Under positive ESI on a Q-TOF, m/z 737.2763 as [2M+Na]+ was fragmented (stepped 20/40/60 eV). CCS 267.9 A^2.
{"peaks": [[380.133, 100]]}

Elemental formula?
C17H19N5O4
